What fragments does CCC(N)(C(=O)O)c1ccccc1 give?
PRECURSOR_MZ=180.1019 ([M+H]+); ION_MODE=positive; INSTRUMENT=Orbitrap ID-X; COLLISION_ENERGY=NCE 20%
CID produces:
dominant (over 30%):
135.0803 [C9H11O+]; 107.0489 [C7H7O+]
intermediate (5 to 30%):
163.0754 [C10H11O2+]; 117.0697 [C9H9+]; 91.0539 [C7H7+]; 57.0333 [C3H5O+]
minor (up to 5%):
145.0647 [C10H9O+]; 119.0854 [C9H11+]; 79.0539 [C6H7+]
